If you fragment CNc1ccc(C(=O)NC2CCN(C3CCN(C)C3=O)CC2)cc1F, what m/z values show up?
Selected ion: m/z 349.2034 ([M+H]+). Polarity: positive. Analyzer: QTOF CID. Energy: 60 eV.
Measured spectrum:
low (≤ 5 %): 95.0298, 99.0923 | mid (5–30 %): 77.0392, 83.0298, 96.0378, 97.0454, 104.0500 | high (> 30 %): 124.0561, 152.0510
